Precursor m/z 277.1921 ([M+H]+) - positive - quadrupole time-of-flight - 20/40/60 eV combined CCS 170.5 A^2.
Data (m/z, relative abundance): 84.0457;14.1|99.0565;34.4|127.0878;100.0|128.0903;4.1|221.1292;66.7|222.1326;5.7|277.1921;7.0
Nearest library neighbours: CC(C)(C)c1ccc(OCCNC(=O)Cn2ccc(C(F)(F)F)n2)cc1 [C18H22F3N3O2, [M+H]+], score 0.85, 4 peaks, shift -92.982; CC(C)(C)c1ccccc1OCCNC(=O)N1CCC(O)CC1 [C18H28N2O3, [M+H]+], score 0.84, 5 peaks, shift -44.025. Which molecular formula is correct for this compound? C16H24N2O2. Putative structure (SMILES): CC(C)(C)c1ccccc1OCCNC(=O)N1CCC1.
